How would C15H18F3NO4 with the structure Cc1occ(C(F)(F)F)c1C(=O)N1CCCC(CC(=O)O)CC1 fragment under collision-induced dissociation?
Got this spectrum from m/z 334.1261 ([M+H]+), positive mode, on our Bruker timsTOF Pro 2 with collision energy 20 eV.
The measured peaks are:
140.108	82
155.015	54
177.016	999
272.090	26
274.108	21
314.121	623
316.116	299
334.127	673
